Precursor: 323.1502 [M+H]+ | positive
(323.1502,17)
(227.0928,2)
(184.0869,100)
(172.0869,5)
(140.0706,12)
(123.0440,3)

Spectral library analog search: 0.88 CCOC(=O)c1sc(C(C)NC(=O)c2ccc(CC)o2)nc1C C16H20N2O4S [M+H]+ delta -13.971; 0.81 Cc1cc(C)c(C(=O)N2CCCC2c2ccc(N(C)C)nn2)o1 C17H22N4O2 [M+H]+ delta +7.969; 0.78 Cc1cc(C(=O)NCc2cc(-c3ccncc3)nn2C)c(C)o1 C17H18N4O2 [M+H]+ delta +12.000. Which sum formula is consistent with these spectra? C18H18N4O2. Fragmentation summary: 184.0869 C11H10N3+; 172.0869 C10H10N3+; 140.0706 C7H10NO2+; 123.0440 C7H7O2+. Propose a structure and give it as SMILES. Cc1cc(C(=O)N2CCc3[nH]cnc3C2c2cccnc2)oc1C. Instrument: Orbitrap ID-X. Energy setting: NCE 20%.
